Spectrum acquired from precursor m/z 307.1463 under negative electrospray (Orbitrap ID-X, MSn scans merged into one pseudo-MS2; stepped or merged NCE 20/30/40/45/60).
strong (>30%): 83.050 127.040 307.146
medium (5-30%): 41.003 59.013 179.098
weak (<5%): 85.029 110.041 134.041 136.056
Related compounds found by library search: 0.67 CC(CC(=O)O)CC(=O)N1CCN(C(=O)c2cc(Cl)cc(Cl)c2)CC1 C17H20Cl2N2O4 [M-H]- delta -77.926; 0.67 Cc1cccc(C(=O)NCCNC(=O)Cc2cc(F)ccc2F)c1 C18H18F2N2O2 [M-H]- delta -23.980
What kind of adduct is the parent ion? [M-H]-
Top-ranked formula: C16H21FN2O3
Putative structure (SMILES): CC(CC(=O)O)CC(=O)N1CCN(c2ccc(F)cc2)CC1
